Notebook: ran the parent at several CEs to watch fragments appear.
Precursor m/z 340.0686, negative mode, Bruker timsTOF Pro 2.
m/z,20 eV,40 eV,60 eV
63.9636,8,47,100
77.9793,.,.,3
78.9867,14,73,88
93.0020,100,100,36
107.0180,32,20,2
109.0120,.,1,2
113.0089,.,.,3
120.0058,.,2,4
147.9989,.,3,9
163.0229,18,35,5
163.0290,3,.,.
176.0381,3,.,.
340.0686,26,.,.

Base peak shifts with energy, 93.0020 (C2H5O2S-) first, then 63.9636 (O2S-) at the top of the ramp.
1. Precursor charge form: [M-H]-
2. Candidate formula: C15H19NO4S2
3. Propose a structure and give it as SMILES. CCS(=O)(=O)CC(C)NC(=O)c1ccc(-c2ccc(C)o2)s1
